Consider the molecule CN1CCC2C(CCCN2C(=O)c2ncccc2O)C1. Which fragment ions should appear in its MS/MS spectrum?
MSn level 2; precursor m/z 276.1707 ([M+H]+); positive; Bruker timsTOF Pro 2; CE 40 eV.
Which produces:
m/z	intensity	annotation
94.029	0.63	C5H4NO+
95.086	0.45	C7H11+
96.081	0.12	C6H10N+
110.097	0.31	C7H12N+
112.113	0.16	C7H14N+
122.024	1.00	C6H4NO2+
124.113	0.70	C8H14N+
138.129	0.39	C9H16N+
151.051	0.38	C7H7N2O2+
155.155	0.77	C9H19N2+
181.135	0.16	C10H17N2O+
276.171	0.14	C15H22N3O2+
Collision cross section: 161.7
